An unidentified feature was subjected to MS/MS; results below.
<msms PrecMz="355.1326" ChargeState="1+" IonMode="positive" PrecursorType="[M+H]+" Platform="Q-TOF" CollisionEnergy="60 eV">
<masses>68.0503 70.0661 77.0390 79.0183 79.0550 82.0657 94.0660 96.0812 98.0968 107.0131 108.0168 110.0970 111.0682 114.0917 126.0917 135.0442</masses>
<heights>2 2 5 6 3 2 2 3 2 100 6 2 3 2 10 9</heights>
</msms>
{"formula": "C16H22N2O5S", "name": "N-[(4-cyclopropylmorpholin-2-yl)methyl]-2,3-dihydro-1,4-benzodioxine-5-sulfonamide", "smiles": "O=S(=O)(NCC1CN(C2CC2)CCO1)c1cccc2c1OCCO2"}
